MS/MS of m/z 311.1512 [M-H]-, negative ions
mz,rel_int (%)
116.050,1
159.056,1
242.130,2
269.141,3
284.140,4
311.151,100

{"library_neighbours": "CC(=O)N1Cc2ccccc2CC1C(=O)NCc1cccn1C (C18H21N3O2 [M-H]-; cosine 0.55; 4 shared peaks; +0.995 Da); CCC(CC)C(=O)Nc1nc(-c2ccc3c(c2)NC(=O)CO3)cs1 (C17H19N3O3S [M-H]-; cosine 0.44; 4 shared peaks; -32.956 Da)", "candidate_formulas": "C17H20N4O2 (-0.5 ppm), C12H23F3N4S (-3.4 ppm), C14H26F2O3S (+4.5 ppm); 17 CHNOPSFCl formulas within 5 ppm", "formula": "C17H20N4O2", "neutral_losses": "CHN (hydrogen cyanide) to 284.140", "smiles": "CC(=O)N1CCC(NC(=O)c2ccccc2-c2cn[nH]c2)CC1", "instrument": "Orbitrap ID-X", "collision_energy": "NCE 20%"}
